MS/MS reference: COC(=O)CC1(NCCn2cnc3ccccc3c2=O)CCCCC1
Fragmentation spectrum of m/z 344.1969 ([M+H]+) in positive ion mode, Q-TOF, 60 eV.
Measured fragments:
[77.040,5]
[79.055,10]
[81.071,20]
[93.071,3]
[95.086,32]
[102.035,17]
[104.051,4]
[105.071,3]
[129.046,100]
[130.029,39]
[147.056,12]
[173.071,100]
